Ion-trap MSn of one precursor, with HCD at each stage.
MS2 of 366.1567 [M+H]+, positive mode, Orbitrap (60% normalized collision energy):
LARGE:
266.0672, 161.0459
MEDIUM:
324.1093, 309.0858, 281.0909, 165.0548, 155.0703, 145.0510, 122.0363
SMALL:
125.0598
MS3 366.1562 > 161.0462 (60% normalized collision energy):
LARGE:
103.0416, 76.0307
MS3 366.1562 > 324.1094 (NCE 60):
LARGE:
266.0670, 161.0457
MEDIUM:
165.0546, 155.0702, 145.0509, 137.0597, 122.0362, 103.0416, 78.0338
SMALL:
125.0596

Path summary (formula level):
C19H20N5O3+ -(C3H6)-> C16H14N5O3+
Question: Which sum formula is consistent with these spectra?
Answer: C19H19N5O3
Question: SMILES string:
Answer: COc1cc(OC)cc(-c2nc(-c3ccc4nnn(C(C)C)c4c3)no2)c1
Question: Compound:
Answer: 6-[5-(3,5-DIMETHOXYPHENYL)-1,2,4-OXADIAZOL-3-YL]-1-(PROPAN-2-YL)-1H-1,2,3-BENZOTRIAZOLE
